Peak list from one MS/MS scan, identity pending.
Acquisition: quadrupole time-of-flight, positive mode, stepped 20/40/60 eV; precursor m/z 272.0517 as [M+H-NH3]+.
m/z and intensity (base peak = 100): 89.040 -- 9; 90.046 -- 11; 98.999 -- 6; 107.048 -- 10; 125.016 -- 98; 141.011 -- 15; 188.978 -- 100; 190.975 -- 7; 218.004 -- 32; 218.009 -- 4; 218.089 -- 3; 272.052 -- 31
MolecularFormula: C12H17ClN2O2S
What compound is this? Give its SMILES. C1CC(N)CCN1S(=O)(=O)c1ccc(C)cc1Cl
